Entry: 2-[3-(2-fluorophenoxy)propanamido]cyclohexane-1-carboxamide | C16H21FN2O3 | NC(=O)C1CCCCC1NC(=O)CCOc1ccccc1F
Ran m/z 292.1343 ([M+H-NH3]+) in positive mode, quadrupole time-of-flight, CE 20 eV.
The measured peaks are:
M/Z,relative abundance,ion
81.070,11,C6H9+
109.065,100,C7H9O+
126.091,17,C7H12NO+
180.102,10,C10H14NO2+
184.077,9,C9H11FNO2+
292.135,27,C16H19FNO3+
Collision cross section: 163.4
